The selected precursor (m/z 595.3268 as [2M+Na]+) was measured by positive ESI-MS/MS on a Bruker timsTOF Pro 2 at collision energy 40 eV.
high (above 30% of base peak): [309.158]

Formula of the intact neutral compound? C17H22N2O2
Give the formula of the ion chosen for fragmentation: C34H44N4NaO4+
